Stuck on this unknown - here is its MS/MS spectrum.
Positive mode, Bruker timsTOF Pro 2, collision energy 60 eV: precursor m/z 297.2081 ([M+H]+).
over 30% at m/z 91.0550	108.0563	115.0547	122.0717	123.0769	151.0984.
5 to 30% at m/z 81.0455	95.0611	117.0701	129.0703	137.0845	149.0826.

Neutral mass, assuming [M+H]+: 297.2081 - 1.0073 = 296.2008 Da.
13 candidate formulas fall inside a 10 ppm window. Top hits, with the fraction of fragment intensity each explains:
C15H25FN4O -1.4 ppm, 80%
C18H24N4 +2.5 ppm, 88%
C17H29ClN2 -3.7 ppm, 30%
C15H28N4S -8.9 ppm, 77%
Consensus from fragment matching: C18H24N4 (+2.5 ppm error, RDBE 9).
How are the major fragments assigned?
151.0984 C7H11N4+, loss of C11H14
149.0826 C7H9N4+, loss of C11H16
137.0845 C6H9N4+, loss of C12H16
129.0703 C10H9+, loss of C8H16N4
122.0717 C6H8N3+, loss of C12H17N
117.0701 C9H9+, loss of C9H16N4
115.0547 C9H7+, loss of C9H18N4
108.0563 C5H6N3+, loss of C13H19N
91.0550 C7H7+, loss of C11H18N4; benzyl/tropylium
Our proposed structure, CN(C)c1nccc(N2CCCC(c3ccccc3)CC2)n1, matches the formula C18H24N4.
